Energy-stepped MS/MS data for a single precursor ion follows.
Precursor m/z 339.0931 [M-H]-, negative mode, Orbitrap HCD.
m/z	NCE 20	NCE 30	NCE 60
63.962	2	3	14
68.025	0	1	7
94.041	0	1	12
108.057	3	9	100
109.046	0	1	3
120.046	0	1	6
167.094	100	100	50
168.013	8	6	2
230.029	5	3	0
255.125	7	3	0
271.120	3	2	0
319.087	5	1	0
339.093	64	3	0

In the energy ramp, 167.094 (C7H11N4O-) starts as the base peak and 108.057 (C5H6N3-) ends as it.
1. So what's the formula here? C14H17FN4O3S
2. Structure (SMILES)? O=S(=O)(Cc1ccccc1F)NCC1CCC(c2ncn[nH]2)O1
